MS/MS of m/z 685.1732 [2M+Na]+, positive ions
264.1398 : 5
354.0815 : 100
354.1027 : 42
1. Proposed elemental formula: C12H15F2N5O2S
2. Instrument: Bruker timsTOF Pro 2
3. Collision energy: 60 eV
4. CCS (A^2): 250.5
